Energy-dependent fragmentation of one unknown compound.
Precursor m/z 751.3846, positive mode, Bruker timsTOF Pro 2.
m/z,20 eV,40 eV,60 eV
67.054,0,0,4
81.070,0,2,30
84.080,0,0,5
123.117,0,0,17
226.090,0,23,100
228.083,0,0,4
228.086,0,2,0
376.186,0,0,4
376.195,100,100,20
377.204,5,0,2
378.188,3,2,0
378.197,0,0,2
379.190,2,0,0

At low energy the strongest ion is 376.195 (C21H30NO3S+), but at high energy 226.090 (C11H16NO2S+) outgrows it.
adduct	[2M+H]+
formula	C21H29NO3S
smiles	C1CC2(CCC2)CCC1C(=O)N1CCC(S(=O)(=O)c2ccccc2)CC1
